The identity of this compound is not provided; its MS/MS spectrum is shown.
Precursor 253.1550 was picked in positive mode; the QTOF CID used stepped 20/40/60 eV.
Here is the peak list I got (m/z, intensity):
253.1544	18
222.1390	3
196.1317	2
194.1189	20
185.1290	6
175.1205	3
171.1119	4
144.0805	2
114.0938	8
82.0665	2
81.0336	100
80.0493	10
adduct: [M+H]+
formula: C13H20N2O3
smiles: CNC(=O)C1(COC)CCCN1Cc1ccco1
